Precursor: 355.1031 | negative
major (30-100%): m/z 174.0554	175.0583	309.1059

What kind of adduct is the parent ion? [M+Cl]-. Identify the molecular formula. C17H18F2N2O2. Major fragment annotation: 174.0554 C10H8NO2-. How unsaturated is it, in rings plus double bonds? 9. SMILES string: COC(CNC(=O)NCc1ccc(F)cc1)c1cccc(F)c1. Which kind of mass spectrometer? Orbitrap ID-X. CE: NCE 15%.
